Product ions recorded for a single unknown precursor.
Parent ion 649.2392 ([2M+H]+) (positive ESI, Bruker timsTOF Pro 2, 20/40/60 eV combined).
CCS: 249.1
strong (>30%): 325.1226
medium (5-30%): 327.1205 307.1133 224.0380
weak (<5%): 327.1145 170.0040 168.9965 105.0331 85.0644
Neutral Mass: 324.1144
Precursor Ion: C30H41N4O8S2+
Fragments: 224.0380 C10H10NO3S+; 168.9965 C7H5O3S+
Formula: C15H20N2O4S
Rdbe: 7
Groups: amide, sulfonamide, benzene ring
Smiles: C=CCNS(=O)(=O)c1cccc(C(=O)NC2CCCOC2)c1
